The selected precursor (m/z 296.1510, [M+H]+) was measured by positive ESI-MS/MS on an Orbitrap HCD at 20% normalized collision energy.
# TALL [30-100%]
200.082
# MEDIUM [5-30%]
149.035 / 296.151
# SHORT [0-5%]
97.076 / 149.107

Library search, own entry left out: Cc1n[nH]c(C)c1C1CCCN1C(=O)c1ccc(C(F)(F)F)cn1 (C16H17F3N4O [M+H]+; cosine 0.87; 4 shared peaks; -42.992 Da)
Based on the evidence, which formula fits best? C16H17N5O
Q: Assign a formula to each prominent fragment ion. 200.082 C11H10N3O+, 149.107 C9H13N2+
Give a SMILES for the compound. c1cc(C#N)cnc1C(=O)N1CCCC1c1c(C)n[nH]c1C
Library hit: 6-[2-(3,5-dimethyl-1H-pyrazol-4-yl)pyrrolidine-1-carbonyl]pyridine-3-carbonitrile
